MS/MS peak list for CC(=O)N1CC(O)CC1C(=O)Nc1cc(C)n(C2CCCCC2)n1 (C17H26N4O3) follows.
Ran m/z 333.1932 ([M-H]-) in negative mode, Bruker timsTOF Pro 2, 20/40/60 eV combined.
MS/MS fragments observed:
>30%	333.194 [C17H25N4O3-], 291.183 [C15H23N4O2-], 95.049 [C6H7O-]
5-30%	273.172 [C15H21N4O-], 209.104 [C9H13N4O2-], 178.135 [C10H16N3-], 122.036 [C5H4N3O-], 96.058 [C4H6N3-]
<5%	84.046 [C4H6NO-]
